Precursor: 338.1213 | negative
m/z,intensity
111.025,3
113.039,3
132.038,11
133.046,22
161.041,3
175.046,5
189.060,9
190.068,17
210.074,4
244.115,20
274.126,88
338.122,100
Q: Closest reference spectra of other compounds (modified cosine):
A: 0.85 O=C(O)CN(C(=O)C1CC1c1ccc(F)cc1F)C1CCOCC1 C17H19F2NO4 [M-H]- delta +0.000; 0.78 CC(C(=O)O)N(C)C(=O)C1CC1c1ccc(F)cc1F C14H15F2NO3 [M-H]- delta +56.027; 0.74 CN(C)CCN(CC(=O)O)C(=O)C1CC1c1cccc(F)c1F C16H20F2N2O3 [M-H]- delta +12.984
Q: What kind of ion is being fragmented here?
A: [M-H]-
Q: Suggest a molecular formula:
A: C17H19F2NO4
Q: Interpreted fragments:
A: 244.115 C15H15FNO-; 190.068 C11H9FNO-; 133.046 C9H6F-
Q: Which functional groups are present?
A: carboxylic acid; amide; benzene ring; aryl fluoride
Q: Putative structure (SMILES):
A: C1COCCC1N(CC(=O)O)C(=O)C1CC1c1c(F)cccc1F
Q: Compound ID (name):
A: 2-{1-[2-(2,6-difluorophenyl)cyclopropyl]-N-(oxan-4-yl)formamido}acetic acid
Q: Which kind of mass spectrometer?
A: Bruker timsTOF Pro 2
Q: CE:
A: stepped 20/40/60 eV
Q: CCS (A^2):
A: 183.0
